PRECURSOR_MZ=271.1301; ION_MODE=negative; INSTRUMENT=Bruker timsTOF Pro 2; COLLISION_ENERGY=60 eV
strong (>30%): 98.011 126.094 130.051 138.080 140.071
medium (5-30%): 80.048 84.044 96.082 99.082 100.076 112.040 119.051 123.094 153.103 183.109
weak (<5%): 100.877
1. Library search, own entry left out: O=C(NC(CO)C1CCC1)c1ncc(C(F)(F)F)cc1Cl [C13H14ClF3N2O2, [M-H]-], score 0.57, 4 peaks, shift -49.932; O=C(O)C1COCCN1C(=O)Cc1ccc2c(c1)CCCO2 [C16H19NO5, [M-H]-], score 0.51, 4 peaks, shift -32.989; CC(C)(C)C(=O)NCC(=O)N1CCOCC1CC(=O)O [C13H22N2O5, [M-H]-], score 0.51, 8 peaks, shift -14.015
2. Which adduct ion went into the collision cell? [M-H]-
3. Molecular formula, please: C12H20N2O5
4. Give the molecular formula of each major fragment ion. 153.103 C8H13N2O-, 140.071 C7H10NO2-, 138.080 C7H10N2O-, 130.051 C5H8NO3-, 126.094 C7H12NO-, 123.094 C7H11N2-, 99.082 C6H11O-, 96.082 C6H10N-
5. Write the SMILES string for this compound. CC(C)(C)C(=O)NCC(=O)N1CCOC(C(=O)O)C1
6. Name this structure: 4-[2-(2,2-dimethylpropanamido)acetyl]morpholine-2-carboxylic acid
